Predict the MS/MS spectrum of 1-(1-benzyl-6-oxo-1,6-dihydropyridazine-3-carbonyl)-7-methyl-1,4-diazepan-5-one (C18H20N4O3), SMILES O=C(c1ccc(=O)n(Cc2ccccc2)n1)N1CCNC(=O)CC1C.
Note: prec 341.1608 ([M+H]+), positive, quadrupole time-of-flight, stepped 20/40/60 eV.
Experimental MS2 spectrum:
91.0550 (999), 112.0763 (57), 213.0668 (61), 255.1250 (208), 256.1098 (502), 273.1358 (85), 299.1510 (550), 341.1616 (321)
Ion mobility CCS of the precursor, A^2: 174.7
